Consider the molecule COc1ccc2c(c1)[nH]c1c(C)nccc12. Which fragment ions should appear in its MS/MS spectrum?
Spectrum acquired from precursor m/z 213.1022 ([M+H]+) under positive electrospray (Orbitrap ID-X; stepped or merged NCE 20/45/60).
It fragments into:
144.0808,0.032
155.0603,0.021 = C10H7N2+
169.0762,0.188 = C11H9N2+
170.0839,1.000 = C11H10N2+
198.0790,0.273 = C12H10N2O+
213.1026,0.900 = C13H13N2O+
